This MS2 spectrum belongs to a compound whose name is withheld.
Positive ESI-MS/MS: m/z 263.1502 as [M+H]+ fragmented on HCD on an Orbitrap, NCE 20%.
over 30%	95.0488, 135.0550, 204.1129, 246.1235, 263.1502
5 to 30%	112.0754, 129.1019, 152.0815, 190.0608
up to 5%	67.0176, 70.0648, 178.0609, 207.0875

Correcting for [M+H]+, the parent compound comes out at 263.1502 - 1.0073 = 262.1429 Da.
5 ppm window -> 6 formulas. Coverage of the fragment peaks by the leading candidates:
C13H18N4O2 -0.2 ppm, 100%
C8H19ClN8 +3.1 ppm, 23%
C10H19FN4O3 -4.6 ppm, 30%
C12H22O6 +4.9 ppm, 0%
m/z 204.1129 fits C13H18N4O2 (as C11H14N3O+) and rules out C10H19FN4O3.
Chosen: C13H18N4O2. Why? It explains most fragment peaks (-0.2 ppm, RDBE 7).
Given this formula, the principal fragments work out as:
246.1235 C13H16N3O2+, loss of ammonia (H3N)
204.1129 C11H14N3O+, loss of C2H5NO
190.0608 C9H8N3O2+, loss of C4H11N
152.0815 C7H10N3O+, loss of C6H9NO
135.0550 C7H7N2O+, loss of C6H12N2O
129.1019 C6H13N2O+, loss of C7H6N2O
112.0754 C6H10NO+, loss of C7H9N3O
95.0488 C6H7O+, loss of C7H12N4O
Putative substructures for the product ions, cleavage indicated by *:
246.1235 *C(=O)CC1(NC(=O)c2cnc(C)nc2C)CCC1
204.1129 *C1(NC(=O)c2cnc(C)nc2C)CCC1
152.0815 *NC(=O)c1cnc(C)nc1C
135.0550 *C(=O)c1cnc(C)nc1C
Formula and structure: C13H18N4O2; Cc1ncc(C(=O)NC2(CC(N)=O)CCC2)c(C)n1
